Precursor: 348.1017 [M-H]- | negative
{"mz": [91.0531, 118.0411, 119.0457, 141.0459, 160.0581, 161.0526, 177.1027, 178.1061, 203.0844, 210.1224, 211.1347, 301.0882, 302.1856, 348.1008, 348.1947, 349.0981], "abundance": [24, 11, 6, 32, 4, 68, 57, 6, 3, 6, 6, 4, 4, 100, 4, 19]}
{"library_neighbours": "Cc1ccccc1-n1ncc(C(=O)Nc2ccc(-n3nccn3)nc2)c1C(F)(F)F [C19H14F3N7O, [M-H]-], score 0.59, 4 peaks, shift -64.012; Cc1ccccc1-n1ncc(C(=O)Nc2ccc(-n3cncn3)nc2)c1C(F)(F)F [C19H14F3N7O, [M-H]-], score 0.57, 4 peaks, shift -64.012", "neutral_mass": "349.1087", "formula": "C17H12FN7O", "fragments": "161.0526 C9H6FN2-, 141.0459 C9H5N2-", "smiles": "O=C(Nc1ccc(-n2cncn2)nc1)c1cnn(-c2ccccc2F)c1", "name": "1-(2-fluorophenyl)-N-[6-(1H-1,2,4-triazol-1-yl)pyridin-3-yl]-1H-pyrazole-4-carboxamide", "instrument": "Bruker timsTOF Pro 2", "collision_energy": "stepped 20/40/60 eV", "ccs": "204.0"}
